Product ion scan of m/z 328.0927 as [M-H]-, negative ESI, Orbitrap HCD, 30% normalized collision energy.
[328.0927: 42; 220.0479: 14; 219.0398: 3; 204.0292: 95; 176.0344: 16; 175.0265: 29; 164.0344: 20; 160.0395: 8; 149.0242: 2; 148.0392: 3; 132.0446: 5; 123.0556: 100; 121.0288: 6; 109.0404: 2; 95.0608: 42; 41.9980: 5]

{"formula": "C16H15N3O5", "precursor_ion": "C16H14N3O5-", "fragments": "204.0292 C10H6NO4-, 123.0556 C6H7N2O-, 95.0608 C5H7N2-", "groups": "amide, benzene ring, furan", "smiles": "CC(=NNC(=O)CNC(=O)c1ccc2c(c1)OCO2)c1ccco1"}
